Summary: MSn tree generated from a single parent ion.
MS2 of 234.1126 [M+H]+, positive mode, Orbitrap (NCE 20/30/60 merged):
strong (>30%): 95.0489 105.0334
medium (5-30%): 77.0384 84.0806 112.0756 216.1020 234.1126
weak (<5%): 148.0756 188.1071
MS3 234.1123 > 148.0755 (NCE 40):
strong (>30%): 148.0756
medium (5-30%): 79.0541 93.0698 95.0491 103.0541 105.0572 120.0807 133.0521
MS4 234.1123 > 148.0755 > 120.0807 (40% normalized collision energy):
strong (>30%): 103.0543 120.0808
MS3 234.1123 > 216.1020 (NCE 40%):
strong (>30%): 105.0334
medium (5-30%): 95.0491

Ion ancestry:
C13H16NO3+ -(C4H6O2)-> C9H10NO+ -(CO)-> C8H10N+
C13H16NO3+ -(H2O)-> C13H14NO2+
Formula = C13H15NO3
Smiles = O=C(O)C1CCCN(C(=O)c2ccccc2)C1
